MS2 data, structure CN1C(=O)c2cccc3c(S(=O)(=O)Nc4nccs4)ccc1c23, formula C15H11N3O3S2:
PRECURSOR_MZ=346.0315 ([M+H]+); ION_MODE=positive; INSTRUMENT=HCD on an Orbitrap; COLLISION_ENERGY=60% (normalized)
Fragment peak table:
{"mz": [200.0704,198.0548,186.0549,183.0676,182.0599,170.0600,155.0602,154.0650,145.0646,142.0650,115.0541],
 "int": [52,100,8,4,56,4,4,5,3,3,2],
 "ann": ["","","","C12H9NO+","C12H8NO+","C11H8NO+","","C11H8N+","","C10H8N+",""]}
